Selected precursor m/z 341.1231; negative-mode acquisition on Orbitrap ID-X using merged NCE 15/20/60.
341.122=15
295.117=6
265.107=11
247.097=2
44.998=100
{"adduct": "[M+HCOO]-", "formula": "C15H20O6", "precursor_ion": "C16H21O8-", "fragments": "295.117 C15H19O6-; 265.107 C14H17O5-", "np_class": "Terpenoids / Sesquiterpenoids / Trichothecane sesquiterpenoids", "smiles": "CC1=CC2OC3C(O)CC(C)(C34CO4)C2(CO)C(O)C1=O", "name": "Deoxynivalenol"}
